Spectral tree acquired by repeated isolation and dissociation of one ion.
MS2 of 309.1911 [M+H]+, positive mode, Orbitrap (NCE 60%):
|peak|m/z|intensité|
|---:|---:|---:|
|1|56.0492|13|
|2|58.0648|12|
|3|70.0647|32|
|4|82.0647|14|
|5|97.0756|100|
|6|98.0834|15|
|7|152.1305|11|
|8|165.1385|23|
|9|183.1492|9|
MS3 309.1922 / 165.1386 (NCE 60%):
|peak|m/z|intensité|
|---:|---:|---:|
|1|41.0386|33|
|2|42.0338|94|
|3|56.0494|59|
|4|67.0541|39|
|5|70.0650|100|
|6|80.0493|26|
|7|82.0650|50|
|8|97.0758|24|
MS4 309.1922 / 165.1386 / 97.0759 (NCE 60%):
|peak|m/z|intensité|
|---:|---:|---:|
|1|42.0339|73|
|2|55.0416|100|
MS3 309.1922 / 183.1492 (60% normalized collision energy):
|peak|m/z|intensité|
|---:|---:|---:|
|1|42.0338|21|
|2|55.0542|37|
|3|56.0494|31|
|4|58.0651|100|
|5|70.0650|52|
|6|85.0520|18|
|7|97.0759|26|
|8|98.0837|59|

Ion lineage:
C15H25N4O3+, minus C5H8N2O3 gives C10H17N2+, minus C5H8 gives C5H9N2+
C15H25N4O3+, minus C5H6N2O2 gives C10H19N2O+
Q: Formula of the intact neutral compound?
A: C15H24N4O3
Q: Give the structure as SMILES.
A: Cc1cc(NC(=O)CN2CCN(CC(O)C3CC3)CC2)no1
